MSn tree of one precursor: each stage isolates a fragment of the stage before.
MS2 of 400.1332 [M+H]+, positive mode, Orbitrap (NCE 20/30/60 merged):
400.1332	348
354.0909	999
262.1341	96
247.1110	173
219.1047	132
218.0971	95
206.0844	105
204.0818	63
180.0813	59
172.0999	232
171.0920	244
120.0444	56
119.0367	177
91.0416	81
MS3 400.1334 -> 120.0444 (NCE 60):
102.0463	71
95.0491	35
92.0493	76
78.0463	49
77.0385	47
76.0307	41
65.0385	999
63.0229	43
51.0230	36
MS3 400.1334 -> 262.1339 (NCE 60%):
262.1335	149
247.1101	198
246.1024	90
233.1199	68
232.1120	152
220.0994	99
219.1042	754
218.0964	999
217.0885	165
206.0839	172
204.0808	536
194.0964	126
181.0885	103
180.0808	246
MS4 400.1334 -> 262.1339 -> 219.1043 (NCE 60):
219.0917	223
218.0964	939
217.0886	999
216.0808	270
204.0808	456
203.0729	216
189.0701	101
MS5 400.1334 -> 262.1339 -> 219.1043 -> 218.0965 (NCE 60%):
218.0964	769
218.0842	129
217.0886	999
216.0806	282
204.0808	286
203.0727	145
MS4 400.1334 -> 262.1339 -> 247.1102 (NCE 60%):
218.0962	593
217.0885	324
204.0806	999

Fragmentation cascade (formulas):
C20H22N3O4S+ -(C13H16N2O3S)-> C7H6NO+
Q: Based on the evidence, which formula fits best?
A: C20H21N3O4S
Q: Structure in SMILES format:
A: Cc1ccc(-c2cc(C)[nH]n2)cc1S(=O)(=O)Nc1cccc(C(=O)OCC)c1
Q: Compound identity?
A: ETHYL 3-[2-METHYL-5-(3-METHYL-1H-PYRAZOL-5-YL)BENZENESULFONAMIDO]BENZOATE
